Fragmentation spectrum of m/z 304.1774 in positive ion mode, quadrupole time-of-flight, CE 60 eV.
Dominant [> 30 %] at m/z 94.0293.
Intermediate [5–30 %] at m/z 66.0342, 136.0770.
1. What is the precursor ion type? [M+H]+
2. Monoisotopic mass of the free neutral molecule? 303.1695
3. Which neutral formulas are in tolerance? C7H23ClFN9O (+1.0 ppm), C15H21N5O2 (+2.0 ppm), C12H25ClF3N3 (+4.0 ppm); 14 CHNOPSFCl formulas within 10 ppm
4. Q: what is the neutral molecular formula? C15H21N5O2
5. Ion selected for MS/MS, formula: C15H22N5O2+
6. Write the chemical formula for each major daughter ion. 136.0770 C8H10NO+, 94.0293 C5H4NO+, 66.0342 C4H4N+
7. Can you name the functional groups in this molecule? amide; alcohol; pyrrolidine
8. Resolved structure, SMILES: CC(C)n1cccc1C(=O)N1CCC(O)(Cn2ccnn2)C1
